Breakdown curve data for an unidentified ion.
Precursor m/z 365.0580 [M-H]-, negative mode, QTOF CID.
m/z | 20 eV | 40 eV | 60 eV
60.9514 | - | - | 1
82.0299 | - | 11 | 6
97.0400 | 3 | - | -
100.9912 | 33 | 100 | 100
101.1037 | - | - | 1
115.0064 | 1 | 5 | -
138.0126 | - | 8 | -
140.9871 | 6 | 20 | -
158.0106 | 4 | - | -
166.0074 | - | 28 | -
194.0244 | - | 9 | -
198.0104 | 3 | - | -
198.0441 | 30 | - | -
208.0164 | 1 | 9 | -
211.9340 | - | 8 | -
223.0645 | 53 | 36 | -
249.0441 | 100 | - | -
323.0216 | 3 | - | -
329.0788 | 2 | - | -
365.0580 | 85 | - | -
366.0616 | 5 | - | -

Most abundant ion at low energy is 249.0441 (C12H10ClN2O2-); at high energy it is 100.9912 (C3H2ClN2-).
{"fragments": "249.0441 C12H10ClN2O2-, 223.0645 C11H12ClN2O-, 198.0441 C8H9ClN3O-, 166.0074 C8H5ClNO-, 100.9912 C3H2ClN2-, 82.0299 C4H4NO-", "formula": "C16H16Cl2N4O2", "smiles": "O=C(Cn1cc(Cl)cn1)N1CCN(Cc2ccc(Cl)cc2)C(=O)C1"}
